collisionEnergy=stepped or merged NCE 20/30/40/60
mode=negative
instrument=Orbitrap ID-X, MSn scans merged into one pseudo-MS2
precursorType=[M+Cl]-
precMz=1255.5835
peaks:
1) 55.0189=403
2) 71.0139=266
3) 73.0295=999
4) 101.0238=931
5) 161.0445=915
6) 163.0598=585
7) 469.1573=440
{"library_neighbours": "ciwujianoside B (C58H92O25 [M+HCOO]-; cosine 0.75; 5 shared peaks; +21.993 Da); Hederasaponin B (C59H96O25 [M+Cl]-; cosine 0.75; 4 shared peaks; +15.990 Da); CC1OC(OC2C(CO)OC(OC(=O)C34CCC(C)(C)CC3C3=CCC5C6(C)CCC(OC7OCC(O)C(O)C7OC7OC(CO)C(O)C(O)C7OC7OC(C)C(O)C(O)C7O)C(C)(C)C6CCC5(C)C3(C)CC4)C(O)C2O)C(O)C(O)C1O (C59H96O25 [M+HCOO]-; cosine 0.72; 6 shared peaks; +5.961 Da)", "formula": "C59H96O26", "precursor_ion": "C59H96ClO26-", "fragments": "163.0598 C6H11O5-, 161.0445 C6H9O5-, 101.0238 C4H5O3-, 73.0295 C3H5O2-, 55.0189 C3H3O-", "class": "Lipids and lipid-like molecules > Prenol lipids", "np_class": "Terpenoids / Triterpenoids", "groups": "ester, alcohol, glycoside", "smiles": "CC1OC(OC2C(CO)OC(OCC3OC(OC(=O)C45CCC(C)(C)CC4C4=CCC6C7(C)CCC(OC8OCC(O)C(O)C8OC8OC(CO)C(O)C(O)C8O)C(C)(C)C7CCC6(C)C4(C)CC5)C(O)C(O)C3O)C(O)C2O)C(O)C(O)C1O", "name": "Ciwujianoside A1", "reported_from": "Eleutherococcus senticosus, Anemone flaccida and others"}
